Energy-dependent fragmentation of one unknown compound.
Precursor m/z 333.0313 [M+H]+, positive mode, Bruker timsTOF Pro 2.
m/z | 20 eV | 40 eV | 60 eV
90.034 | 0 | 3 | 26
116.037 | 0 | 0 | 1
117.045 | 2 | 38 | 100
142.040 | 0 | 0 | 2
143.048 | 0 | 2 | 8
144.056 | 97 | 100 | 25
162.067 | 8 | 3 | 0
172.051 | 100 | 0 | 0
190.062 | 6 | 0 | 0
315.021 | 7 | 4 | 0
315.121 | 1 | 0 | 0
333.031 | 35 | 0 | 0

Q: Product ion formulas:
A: 172.051 C9H6N3O+, 144.056 C8H6N3+, 90.034 C6H4N+
Q: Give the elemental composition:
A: C15H10Cl2N4O
Q: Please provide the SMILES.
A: c1cc(C(=O)Nc2cc(Cl)ccc2Cl)nc(-n2cccn2)c1
